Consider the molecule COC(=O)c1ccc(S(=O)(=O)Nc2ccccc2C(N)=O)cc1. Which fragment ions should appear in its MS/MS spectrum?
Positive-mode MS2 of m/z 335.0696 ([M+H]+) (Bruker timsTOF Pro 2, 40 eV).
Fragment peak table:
ProductMz	relative abundance	ion
194.060	1.00
119.037	0.69	C7H5NO+
195.067	0.63
222.055	0.40
166.065	0.25
209.084	0.24
180.081	0.17
92.026	0.15	C6H4O+
CCS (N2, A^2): 174.8
